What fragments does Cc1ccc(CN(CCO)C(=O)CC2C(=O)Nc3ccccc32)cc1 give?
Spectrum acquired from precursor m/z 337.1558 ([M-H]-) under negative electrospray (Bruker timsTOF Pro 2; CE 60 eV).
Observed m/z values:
{"masses": [116.051,128.052,131.038,132.045,144.046,146.061],
 "heights": [1.000,0.037,0.055,0.066,0.993,0.113],
 "ann": ["C8H6N-","C9H6N-","C8H5NO-","C8H6NO-","C9H6NO-","C9H8NO-"]}
